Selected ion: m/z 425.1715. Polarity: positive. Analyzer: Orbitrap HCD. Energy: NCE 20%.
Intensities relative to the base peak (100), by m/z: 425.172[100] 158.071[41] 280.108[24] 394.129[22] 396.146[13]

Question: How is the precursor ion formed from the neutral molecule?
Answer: [M+H]+
Question: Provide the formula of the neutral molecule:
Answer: C24H20N6O2
Question: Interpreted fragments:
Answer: 394.129 C23H16N5O2+, 280.108 C16H14N3O2+, 158.071 C9H8N3+
Question: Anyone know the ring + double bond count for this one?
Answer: 18
Question: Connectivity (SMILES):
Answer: Cc1ccc(-c2cc(C(=O)NCc3nncn3-c3ccccc3)c3c(C)noc3n2)cc1
